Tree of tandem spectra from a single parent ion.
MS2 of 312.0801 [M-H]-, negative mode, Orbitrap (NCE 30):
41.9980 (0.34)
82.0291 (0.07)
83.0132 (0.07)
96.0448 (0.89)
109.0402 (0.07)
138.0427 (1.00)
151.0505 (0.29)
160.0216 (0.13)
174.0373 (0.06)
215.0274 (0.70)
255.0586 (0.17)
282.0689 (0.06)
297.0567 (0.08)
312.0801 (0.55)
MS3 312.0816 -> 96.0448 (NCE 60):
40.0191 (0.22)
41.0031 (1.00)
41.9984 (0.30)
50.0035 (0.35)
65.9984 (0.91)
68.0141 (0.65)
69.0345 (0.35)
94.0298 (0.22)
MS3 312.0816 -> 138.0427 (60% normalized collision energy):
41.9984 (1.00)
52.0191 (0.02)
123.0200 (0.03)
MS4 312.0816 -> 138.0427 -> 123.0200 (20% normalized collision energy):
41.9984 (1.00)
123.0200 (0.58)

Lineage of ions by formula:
C16H14N3O2S- -(C11H8N2OS)-> C5H6NO-
C16H14N3O2S- -(C10H8NS)-> C6H6N2O2- -(CH3)-> C5H3N2O2-
{"formula": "C16H15N3O2S", "smiles": "Cc1noc(C)c1C(=O)NCc1ccnc(-c2cccs2)c1"}
